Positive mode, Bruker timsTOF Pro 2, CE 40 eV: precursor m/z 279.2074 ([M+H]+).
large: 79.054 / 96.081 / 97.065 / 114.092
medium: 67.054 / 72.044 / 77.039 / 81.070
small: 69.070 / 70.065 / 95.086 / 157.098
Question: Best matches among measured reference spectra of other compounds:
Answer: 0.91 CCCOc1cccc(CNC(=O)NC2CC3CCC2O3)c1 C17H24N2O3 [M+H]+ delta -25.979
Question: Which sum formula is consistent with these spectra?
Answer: C16H26N2O2
Question: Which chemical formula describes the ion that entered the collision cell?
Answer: C16H27N2O2+
Question: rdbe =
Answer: 5
Question: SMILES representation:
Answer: C1CCC(C2CC2)CC1NC(=O)NC1CC2CCC1O2
Question: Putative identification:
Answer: 1-(3-cyclopropylcyclohexyl)-3-{7-oxabicyclo[2.2.1]heptan-2-yl}urea
